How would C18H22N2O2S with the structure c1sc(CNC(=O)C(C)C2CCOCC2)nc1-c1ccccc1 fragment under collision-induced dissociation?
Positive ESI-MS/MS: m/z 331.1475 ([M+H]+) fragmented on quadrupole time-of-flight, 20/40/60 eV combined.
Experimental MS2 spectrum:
Big peaks: 83.0493 [C5H7O+]	97.0654 [C6H9O+]	134.0192	174.0379 [C10H8NS+]	191.0644 [C10H11N2S+]	331.1478 [C18H23N2O2S+] | Mid-size peaks: 95.0863 [C7H11+]	141.0918 [C8H13O2+]
